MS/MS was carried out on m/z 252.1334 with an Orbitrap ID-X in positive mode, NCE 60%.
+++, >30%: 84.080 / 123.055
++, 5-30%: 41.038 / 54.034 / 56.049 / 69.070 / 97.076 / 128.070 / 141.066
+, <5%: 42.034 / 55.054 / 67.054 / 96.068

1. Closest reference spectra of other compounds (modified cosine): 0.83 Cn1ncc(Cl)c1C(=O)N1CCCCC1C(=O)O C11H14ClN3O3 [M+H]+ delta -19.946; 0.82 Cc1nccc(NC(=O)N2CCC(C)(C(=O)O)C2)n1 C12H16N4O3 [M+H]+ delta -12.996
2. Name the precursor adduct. [M+H]+
3. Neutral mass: 251.1270
4. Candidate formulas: C7H18ClN7O (0.0 ppm), C10H19F2N3S (-2.6 ppm), C12H17N3O3 (-3.5 ppm), C12H20ClF2N (+3.5 ppm)
5. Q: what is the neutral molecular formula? C12H17N3O3
6. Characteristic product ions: 84.080 = tetrahydropyridinium (piperidine type)
7. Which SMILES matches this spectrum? Cc1cc(C(=O)N2CCCCC2C(=O)O)n(C)n1
